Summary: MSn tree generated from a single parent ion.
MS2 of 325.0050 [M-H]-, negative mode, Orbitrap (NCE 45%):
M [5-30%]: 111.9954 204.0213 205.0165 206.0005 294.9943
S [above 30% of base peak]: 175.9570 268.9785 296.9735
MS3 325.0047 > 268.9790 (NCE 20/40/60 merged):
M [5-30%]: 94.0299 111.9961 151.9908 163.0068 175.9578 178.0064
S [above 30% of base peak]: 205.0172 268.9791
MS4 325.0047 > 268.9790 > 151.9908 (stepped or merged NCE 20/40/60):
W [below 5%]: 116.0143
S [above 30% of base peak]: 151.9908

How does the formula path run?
C13H10ClN2O4S- -(C3H4O)-> C10H6ClN2O3S-
{"formula": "C13H11ClN2O4S", "smiles": "O=S(=O)(Nc1ccc2c(c1)OCCO2)c1ccc(Cl)nc1", "name": "6-chloro-N-(2,3-dihydro-1,4-benzodioxin-6-yl)-3-pyridinesulfonamide"}
